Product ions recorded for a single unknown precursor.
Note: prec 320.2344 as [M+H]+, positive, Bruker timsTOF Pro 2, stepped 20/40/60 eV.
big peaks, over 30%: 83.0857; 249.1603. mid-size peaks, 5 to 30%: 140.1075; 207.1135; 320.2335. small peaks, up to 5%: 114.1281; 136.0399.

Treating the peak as [M+H]+ leaves a neutral of 320.2344 - 1.0073 = 319.2271 Da.
There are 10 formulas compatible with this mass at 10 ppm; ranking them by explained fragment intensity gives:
C18H29N3O2 +3.6 ppm, 100%
C11H26FN9O +8.4 ppm, 99%
C11H29N9S +1.4 ppm, 87%
C13H30ClN7 +6.3 ppm, 87%
Result: C18H29N3O2 (+3.6 ppm, RDBE 6). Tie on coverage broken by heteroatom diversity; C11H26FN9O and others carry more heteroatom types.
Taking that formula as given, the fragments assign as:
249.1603 C14H21N2O2+, loss of pyrrolidine (C4H9N)
207.1135 C11H15N2O2+, loss of C7H15N
140.1075 C8H14NO+, loss of C10H16N2O
83.0857 C6H11+, loss of C12H19N3O2
Structural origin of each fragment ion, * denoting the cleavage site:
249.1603 *C(CNC(=O)N(C)CC1CCCC1)c1ccco1
207.1135 *C(=O)NCC(c1ccco1)N1CCCC1
140.1075 *C(=O)N(C)CC1CCCC1
83.0857 *CC1CCCC1
What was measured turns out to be c1(C(CNC(=O)N(C)CC2CCCC2)N2CCCC2)ccco1, i.e. C18H29N3O2.
